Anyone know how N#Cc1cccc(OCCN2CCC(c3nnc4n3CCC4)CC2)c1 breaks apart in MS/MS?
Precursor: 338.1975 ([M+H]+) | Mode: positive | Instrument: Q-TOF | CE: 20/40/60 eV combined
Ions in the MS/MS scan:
mass: 70.065 91.055 137.041 161.045 176.142 227.120 336.177
Rel. Int.: 13 32 13 100 9 12 16
ion: [C4H8N+] [C7H7+] - - [C12H18N+] - -
